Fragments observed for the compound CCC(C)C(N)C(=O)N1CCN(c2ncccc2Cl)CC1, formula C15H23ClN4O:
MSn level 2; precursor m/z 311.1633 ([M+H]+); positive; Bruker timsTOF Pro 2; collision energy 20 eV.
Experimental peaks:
86.0965 438 C5H12N+
155.0373 51 C7H8ClN2+
198.0800 999 C9H13ClN3+
311.1635 228 C15H24ClN4O+
CCS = 175.1
